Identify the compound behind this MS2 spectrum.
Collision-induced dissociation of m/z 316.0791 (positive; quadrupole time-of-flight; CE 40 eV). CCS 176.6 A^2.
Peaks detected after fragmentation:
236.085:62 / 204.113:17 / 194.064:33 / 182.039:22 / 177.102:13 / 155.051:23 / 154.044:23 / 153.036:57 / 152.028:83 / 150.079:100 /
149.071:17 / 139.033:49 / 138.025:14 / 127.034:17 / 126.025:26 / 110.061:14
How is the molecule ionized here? [M+H]+
Formula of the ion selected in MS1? C12H18N3O3S2+
Note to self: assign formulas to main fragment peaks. 236.085 C11H14N3OS+, 182.039 C7H8N3OS+, 154.044 C6H8N3S+, 152.028 C6H6N3S+, 139.033 C6H7N2S+, 138.025 C6H6N2S+, 127.034 C5H7N2S+, 126.025 C5H6N2S+
m/z 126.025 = C5H6N2S+
State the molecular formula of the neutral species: C12H17N3O3S2
Which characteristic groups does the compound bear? amide, aniline nitrogen, sulfonamide, thiazole
Structure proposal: CS(=O)(=O)Nc1nc2c(s1)CN(C(=O)CC1CC1)CC2
